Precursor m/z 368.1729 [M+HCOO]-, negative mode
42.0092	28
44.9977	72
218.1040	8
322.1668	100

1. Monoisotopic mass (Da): 323.1746
2. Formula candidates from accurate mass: C18H21N5O (+0.3 ppm), C10H23ClFN9 (-0.6 ppm), C14H26FNO6 (+0.9 ppm); 11 CHNOPSFCl formulas within 5 ppm
3. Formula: C18H21N5O
4. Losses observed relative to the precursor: CH2O2 (formic acid from the adduct) to 322.1668
5. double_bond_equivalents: 11
6. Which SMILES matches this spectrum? CCn1nnnc1NCc1cccc(OCc2ccc(C)cc2)c1
7. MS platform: Orbitrap ID-X
8. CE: stepped or merged NCE 15/20/60
